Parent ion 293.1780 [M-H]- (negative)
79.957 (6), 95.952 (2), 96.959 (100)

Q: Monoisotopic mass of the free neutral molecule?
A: 294.1865
Q: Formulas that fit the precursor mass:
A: C17H27ClN2 (-3.4 ppm), C14H30O4S (-4.1 ppm), C12H24F2N4O2 (-4.9 ppm); 8 CHNOPSFCl formulas within 5 ppm
Q: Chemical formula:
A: C14H30O4S
Q: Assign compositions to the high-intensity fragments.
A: 79.957 O3S-
Q: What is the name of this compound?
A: myristyl sulfate
Q: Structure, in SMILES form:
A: C(CCC)CCCCCCCCCCOS(=O)(=O)O
Q: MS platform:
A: Orbitrap ID-X
Q: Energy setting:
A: NCE 60
